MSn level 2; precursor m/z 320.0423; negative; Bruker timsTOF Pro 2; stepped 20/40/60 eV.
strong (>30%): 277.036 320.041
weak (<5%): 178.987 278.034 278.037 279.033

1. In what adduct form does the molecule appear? [M-H]-
2. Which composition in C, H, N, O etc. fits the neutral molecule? C12H11ClF3N3O2
3. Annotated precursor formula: C12H10ClF3N3O2-
4. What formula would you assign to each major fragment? 277.036 C11H9ClF3N2O-
5. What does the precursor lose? CHNO (isocyanic acid) to 277.036
6. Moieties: amide; imide; aniline nitrogen; urea; benzene ring; trifluoromethyl; aryl chloride
7. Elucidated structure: O=C(CNc1ccc(Cl)c(C(F)(F)F)c1)N1CCNC1=O
